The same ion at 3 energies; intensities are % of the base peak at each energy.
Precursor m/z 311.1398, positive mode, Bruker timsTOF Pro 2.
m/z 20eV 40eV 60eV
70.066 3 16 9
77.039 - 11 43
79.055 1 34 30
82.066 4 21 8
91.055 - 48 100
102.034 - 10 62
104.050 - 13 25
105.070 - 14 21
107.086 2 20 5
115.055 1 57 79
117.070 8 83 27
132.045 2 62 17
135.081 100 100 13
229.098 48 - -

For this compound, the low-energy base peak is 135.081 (C9H11O+) and the high-energy base peak is 91.055 (C7H7+).
ADDUCT: [M+H]+
FORMULA: C18H18N2O3
SMILES: Cc1ccc(C2CCCN2C(=O)COc2ccccc2C#N)o1
